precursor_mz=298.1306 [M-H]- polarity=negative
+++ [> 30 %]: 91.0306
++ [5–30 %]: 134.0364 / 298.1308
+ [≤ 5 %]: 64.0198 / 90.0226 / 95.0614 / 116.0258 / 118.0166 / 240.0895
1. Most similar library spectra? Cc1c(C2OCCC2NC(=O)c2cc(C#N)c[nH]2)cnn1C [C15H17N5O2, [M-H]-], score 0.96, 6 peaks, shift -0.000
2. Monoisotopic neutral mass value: 299.1382
3. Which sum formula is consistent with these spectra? C15H17N5O2
4. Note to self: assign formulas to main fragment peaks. 134.0364 C6H4N3O-, 91.0306 C5H3N2-
5. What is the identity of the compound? 4-cyano-N-[(2R,3S)-2-(1-ethyl-1H-pyrazol-4-yl)oxolan-3-yl]-1H-pyrrole-2-carboxamide
6. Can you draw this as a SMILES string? CCn1cc(C2OCCC2NC(=O)c2cc(C#N)c[nH]2)cn1
7. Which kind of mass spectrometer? Bruker timsTOF Pro 2
8. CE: 40 eV
9. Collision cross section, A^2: 175.8
